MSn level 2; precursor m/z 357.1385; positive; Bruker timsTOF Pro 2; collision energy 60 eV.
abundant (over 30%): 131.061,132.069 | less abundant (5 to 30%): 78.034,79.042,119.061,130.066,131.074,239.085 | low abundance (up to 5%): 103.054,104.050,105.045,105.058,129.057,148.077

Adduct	[M+H]+
Formula	C18H20N4O2S
Name	N-ethyl-1-({imidazo[1,2-a]pyridin-3-yl}methyl)-2,3-dihydro-1H-indole-6-sulfonamide
Smiles	CCNS(=O)(=O)c1ccc2c(c1)N(Cc1cnc3ccccn13)CC2
